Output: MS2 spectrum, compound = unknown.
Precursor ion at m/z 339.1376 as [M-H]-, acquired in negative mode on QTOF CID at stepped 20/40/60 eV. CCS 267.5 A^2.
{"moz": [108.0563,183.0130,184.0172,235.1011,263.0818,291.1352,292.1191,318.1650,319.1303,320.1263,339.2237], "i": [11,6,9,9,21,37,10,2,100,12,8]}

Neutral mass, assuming [M-H]-: 339.1376 + 1.0073 = 340.1449 Da.
There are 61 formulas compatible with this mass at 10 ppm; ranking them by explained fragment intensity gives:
C11H22ClFN6O3 +6.7 ppm, 91%
C17H17FN6O +0.3 ppm, 89%
C14H18F2N6O2 -3.1 ppm, 89%
Explained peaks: C17H17FN6O ties C11H22ClFN6O3. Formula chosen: C17H17FN6O (+0.3 ppm, RDBE 12).
Fragment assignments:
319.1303 C17H15N6O-, loss of hydrogen fluoride (FH)
292.1191 C16H14N5O-, loss of CH2FN
291.1352 C16H15N6-, loss of CHFO
263.0818 C14H9N5O-, loss of C3H7FN
108.0563 C5H6N3-, loss of C12H10FN3O
The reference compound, Cc1nc(C2CCCCN2C(=O)c2cc3nccnc3cc2F)n[nH]1, has the formula C17H17FN6O.
